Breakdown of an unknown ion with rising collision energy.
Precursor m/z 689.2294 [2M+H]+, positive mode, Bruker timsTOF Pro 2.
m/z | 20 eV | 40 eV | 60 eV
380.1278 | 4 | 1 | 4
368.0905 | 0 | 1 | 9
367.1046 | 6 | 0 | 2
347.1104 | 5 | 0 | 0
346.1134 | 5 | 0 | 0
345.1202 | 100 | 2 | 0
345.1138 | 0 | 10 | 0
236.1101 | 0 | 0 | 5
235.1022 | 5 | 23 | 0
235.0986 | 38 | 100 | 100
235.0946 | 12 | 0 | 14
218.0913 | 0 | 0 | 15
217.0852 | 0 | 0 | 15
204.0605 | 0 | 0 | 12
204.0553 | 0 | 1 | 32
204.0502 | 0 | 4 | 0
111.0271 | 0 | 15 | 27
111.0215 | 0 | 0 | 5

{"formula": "C17H17FN4OS", "smiles": "Fc1ccc(-n2nc(C(=O)N(C)C(C)c3cccs3)nc2C)cc1"}
